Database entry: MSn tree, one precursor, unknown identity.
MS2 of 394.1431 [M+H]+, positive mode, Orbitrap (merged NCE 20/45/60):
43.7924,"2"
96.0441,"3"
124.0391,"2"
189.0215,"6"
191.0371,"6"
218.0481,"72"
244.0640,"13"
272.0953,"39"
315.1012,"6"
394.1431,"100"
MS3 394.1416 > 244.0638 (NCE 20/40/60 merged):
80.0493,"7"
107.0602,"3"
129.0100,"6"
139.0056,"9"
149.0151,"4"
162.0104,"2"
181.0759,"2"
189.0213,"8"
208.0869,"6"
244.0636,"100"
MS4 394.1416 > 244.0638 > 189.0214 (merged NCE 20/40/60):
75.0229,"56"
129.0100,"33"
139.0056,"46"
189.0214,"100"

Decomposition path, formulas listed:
C21H21ClN5O+ -(C8H10N2O)-> C13H11ClN3+ -(C3H5N)-> C10H6ClN2+
What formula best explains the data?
C21H20ClN5O
SMILES:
O=C(NC1CCN(c2ccc(-c3ccccc3Cl)nn2)CC1)c1ccccn1
